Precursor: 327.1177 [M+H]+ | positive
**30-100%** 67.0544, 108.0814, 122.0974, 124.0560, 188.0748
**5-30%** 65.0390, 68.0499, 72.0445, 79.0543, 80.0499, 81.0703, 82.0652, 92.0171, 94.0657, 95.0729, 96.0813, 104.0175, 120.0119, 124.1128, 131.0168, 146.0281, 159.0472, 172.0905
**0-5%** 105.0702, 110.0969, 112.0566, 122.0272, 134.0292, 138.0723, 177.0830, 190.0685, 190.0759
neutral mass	326.1100
candidate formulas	C23H15FO (-0.8 ppm), C15H19FN2O3S (+1.2 ppm), C13H21F2O5P (+2.9 ppm), C7H15F5N6O3 (-6.6 ppm), C10H17F3N6OS (-9.9 ppm); 65 CHNOPSFCl formulas within 10 ppm
formula	C15H19FN2O3S
precursor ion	C15H20FN2O3S+
rdbe	7
groups	amide, sulfone, tertiary amine, benzene ring, aryl fluoride
smiles	O=C(CN1CCS(=O)(=O)CC1C1CC1)Nc1cccc(F)c1
name	2-(3-cyclopropyl-1,1-dioxo-1lambda6-thiomorpholin-4-yl)-N-(3-fluorophenyl)acetamide
instrument	Bruker timsTOF Pro 2
collision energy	40 eV
ccs	175.1
